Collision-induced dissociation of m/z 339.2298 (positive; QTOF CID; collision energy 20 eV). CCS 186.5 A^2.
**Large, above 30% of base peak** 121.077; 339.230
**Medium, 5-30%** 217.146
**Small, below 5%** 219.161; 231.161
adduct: [M+H]+
formula: C19H26N6
smiles: c1nn2c(c1CN1CC(c3nc(C4CC4)n[nH]3)C(C3CC3)C1)CCC2
